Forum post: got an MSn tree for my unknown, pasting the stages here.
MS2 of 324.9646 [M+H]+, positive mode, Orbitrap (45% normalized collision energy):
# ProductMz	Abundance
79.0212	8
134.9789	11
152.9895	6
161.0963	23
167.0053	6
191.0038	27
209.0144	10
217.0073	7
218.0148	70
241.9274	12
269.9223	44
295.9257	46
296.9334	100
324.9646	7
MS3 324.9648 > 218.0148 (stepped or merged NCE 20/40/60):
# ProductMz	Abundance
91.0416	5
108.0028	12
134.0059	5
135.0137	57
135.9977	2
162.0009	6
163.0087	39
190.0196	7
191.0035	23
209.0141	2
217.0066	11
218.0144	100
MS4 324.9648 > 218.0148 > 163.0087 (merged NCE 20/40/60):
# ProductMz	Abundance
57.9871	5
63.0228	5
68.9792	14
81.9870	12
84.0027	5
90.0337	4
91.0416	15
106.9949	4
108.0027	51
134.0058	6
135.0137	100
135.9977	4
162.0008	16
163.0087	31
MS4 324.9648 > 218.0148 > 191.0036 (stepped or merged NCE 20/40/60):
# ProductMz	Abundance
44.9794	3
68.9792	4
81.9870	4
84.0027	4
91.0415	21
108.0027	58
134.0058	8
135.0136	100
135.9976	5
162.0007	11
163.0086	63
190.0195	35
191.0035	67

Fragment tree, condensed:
C12H10BrN2O2S+ -(C2H4Br)-> C10H6N2O2S+ -(C2HNO)-> C8H5NOS+
C12H10BrN2O2S+ -(C2H4Br)-> C10H6N2O2S+ -(CHN)-> C9H5NO2S+
Q: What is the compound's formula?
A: C12H9BrN2O2S
Q: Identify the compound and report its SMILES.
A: CCOc1c(Br)ccc2c1sc1nc[nH]c(=O)c12
Q: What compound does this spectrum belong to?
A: 7-bromo-8-ethoxy[1]benzothieno[2,3-d]pyrimidin-4(3H)-one
